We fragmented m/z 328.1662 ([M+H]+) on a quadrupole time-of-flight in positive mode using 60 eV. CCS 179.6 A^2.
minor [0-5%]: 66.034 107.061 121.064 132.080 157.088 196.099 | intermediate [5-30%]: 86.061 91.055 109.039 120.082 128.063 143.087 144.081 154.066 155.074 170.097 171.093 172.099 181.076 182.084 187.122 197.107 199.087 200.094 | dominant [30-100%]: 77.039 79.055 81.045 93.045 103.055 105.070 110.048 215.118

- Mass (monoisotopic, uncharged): 327.1583
- Can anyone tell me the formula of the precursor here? C18H22N3O3+
- What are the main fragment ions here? 215.118 C13H15N2O+; 105.070 C8H9+; 93.045 C5H5N2+; 81.045 C4H5N2+; 77.039 C6H5+
- Which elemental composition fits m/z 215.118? C13H15N2O+
- Neutral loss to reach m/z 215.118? C5H7NO2
- Which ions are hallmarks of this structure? 77.039 = phenyl
- Based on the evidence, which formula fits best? C18H21N3O3
- Calculate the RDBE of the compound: 10
- Anyone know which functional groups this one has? amide; benzene ring; pyridine
- Assigned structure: CC(=O)N(C)CC(=O)Nc1cccnc1Oc1cccc(C)c1C
